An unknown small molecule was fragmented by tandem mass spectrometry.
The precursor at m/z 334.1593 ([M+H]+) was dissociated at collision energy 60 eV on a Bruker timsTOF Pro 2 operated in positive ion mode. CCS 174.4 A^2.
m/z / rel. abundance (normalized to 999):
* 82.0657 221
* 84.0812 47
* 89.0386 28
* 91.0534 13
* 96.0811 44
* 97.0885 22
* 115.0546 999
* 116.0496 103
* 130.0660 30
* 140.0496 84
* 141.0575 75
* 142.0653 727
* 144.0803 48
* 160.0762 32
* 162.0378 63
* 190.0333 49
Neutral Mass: 333.1511
Precursor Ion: C17H24N3O2S+
Diagnostic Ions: 84.0812 = tetrahydropyridinium (piperidine type)
Formula: C17H23N3O2S
Smiles: CNCC1CCCN(S(=O)(=O)c2cccc3cc(C)cnc23)C1
